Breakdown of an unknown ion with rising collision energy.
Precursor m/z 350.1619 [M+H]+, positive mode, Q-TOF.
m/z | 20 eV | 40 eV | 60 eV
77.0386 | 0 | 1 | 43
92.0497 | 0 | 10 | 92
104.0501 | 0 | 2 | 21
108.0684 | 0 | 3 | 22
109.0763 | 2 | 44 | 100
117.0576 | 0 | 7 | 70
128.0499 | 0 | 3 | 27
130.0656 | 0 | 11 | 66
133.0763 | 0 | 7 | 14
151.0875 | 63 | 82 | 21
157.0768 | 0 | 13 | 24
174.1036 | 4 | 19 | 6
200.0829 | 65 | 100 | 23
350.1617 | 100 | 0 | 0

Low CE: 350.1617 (C19H20N5O2+) most intense. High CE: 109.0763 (C6H9N2+) most intense.
- Assigned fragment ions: 200.0829 C11H10N3O+, 174.1036 C10H12N3+, 157.0768 C10H9N2+, 151.0875 C8H11N2O+, 133.0763 C8H9N2+, 128.0499 C9H6N+, 117.0576 C8H7N+, 109.0763 C6H9N2+
- Formula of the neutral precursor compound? C19H19N5O2
- SMILES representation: CC(=O)Nc1ccc(NC(=O)Nc2nn(-c3ccccc3)cc2C)cc1
